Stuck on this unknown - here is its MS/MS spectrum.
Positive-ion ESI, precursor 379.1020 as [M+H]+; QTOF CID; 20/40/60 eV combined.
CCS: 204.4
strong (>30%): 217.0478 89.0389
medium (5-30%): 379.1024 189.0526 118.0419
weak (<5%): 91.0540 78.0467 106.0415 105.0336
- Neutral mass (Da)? 378.0940
- Product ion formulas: 217.0478 C10H8F3O2+, 189.0526 C9H8F3O+, 89.0389 C7H5+
- Informative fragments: 91.0540 = benzyl/tropylium
- Which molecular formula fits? C17H13F3N4O3
- How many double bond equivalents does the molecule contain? 12
- Which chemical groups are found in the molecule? ester; benzene ring; trifluoromethyl
- Name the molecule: 4-(1H-1,2,3,4-tetrazol-1-yl)phenyl 4-[(2,2,2-trifluoroethoxy)methyl]benzoate
- Structure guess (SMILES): O=C(Oc1ccc(-n2cnnn2)cc1)c1ccc(COCC(F)(F)F)cc1
